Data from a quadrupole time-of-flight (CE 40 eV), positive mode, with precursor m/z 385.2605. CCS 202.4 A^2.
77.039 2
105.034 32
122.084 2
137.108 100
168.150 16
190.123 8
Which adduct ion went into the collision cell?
[M+H]+
State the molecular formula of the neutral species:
C22H32N4O2
Connectivity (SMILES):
CCC(C)C(NC(=O)c1ccccc1)C(=O)N(C)Cc1cc(C(C)(C)C)[nH]n1
